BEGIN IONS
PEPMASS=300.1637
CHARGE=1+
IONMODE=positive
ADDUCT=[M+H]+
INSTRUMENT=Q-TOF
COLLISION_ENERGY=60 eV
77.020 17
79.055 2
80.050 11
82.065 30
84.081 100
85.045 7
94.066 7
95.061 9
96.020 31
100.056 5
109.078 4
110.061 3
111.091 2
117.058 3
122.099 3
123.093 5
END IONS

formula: C13H19F2N5O
smiles: O=C(NCCC1CC1(F)F)c1cnnn1C1CCNCC1
name: N-[2-(2,2-difluorocyclopropyl)ethyl]-1-(piperidin-4-yl)-1H-1,2,3-triazole-5-carboxamide
